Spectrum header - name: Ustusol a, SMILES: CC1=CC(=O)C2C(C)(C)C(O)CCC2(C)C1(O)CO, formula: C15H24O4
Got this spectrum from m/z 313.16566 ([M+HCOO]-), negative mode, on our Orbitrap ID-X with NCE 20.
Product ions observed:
44.99786:100 97.06560:7[C6H9O-] 111.04487:3[C6H7O2-] 189.12785:7[C13H17O-] 223.13281:2[C13H19O3-] 235.13294:51[C14H19O3-] 236.10422:2[C13H16O4-] 237.14854:76[C14H21O3-] 251.12772:7[C14H19O4-] 267.15869:13[C15H23O4-] 313.16431:5
